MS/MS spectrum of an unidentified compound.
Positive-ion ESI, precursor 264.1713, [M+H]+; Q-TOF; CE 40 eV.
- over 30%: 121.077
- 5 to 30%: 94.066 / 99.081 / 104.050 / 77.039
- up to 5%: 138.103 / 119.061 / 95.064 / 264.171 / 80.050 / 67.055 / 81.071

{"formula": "C14H21N3O2", "smiles": "n1c[nH]c2c1CC(NC(=O)C1(C)CCCOC1)CC2"}
